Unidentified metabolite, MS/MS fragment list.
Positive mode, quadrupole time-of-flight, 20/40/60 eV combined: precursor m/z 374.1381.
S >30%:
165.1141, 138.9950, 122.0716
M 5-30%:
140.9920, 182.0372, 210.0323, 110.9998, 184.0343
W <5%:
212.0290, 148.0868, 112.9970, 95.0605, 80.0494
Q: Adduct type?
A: [M+H]+
Q: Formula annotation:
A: C18H20ClN5O2
Q: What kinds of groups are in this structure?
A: amide, aniline nitrogen, benzene ring, piperazine, pyrimidine, aryl chloride
Q: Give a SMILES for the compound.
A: CC(NC(=O)c1ccccc1Cl)C(=O)N1CCN(c2ncccn2)CC1
